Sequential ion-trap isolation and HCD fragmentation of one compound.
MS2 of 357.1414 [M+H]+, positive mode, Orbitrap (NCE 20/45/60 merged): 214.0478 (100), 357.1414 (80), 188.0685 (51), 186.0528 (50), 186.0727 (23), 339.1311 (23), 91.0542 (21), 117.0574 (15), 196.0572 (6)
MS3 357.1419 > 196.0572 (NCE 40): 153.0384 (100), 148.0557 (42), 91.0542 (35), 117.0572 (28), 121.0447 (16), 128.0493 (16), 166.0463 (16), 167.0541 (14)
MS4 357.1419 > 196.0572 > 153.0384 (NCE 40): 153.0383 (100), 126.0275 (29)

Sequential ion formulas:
C17H20F3N2O3+ -(C7H12FNO2)-> C10H8F2NO+ -(C2H3O)-> C8H5F2N+
- Which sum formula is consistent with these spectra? C17H19F3N2O3
- Propose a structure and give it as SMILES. O=C(c1cc(C2CC2)nc(C(F)(F)F)c1)N1CCCC(CC(=O)O)C1
